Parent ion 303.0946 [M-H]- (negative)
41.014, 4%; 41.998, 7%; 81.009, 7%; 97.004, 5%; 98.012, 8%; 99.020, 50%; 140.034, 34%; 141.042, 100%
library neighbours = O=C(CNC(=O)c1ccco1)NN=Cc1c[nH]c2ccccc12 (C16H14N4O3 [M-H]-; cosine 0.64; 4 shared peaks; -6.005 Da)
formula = C10H16N4O7
neutral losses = C6H10O5 (an anhydrohexose) to 141.042
class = Organic oxygen compounds > Organooxygen compounds
smiles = Nc1nc(=O)c(OC2OC(CO)C(O)C(O)C2O)c(N)[nH]1
name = Vicine
instrument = Orbitrap ID-X
collision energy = NCE 60
